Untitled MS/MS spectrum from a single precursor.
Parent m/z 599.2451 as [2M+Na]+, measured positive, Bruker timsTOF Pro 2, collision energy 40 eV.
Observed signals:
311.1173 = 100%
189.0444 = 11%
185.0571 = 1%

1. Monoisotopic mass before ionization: 288.1274
2. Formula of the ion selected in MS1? C32H34F2N4NaO4+
3. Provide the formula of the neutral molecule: C16H17FN2O2
4. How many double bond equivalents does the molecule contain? 9
5. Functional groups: amide; benzene ring; pyridine; aryl fluoride
6. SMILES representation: Cc1ccc(OCC(=O)N(C)c2ncccc2F)c(C)c1
